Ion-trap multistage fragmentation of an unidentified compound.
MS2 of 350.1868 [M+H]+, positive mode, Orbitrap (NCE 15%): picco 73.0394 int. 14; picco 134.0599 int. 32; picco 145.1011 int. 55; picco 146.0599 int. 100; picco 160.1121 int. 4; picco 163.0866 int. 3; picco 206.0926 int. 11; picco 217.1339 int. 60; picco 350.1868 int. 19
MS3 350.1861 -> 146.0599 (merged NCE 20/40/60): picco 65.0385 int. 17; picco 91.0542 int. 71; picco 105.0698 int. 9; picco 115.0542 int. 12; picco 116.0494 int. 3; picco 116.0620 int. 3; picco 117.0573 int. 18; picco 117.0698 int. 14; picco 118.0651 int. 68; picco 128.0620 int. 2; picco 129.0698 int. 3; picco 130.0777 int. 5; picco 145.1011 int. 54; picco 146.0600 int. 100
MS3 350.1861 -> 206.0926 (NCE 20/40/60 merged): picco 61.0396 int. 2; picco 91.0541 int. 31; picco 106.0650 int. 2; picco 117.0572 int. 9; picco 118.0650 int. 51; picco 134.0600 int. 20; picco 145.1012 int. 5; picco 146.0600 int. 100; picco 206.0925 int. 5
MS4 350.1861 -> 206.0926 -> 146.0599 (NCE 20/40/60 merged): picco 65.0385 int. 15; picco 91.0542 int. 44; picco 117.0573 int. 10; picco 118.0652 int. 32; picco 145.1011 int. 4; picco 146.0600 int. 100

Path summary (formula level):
C21H24N3O2+ -(C12H16N2O)-> C9H8NO+
C21H24N3O2+ -(C11H12)-> C10H12N3O2+ -(CH4N2O)-> C9H8NO+
- Which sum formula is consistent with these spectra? C21H23N3O2
- Report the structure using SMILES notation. O=C1Cc2cc(CNC(=O)NC3CCCCc4ccccc43)ccc2N1
- Compound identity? 3-[(2-oxo-2,3-dihydro-1H-indol-5-yl)methyl]-1-{6,7,8,9-tetrahydro-5H-benzo[7]annulen-5-yl}urea
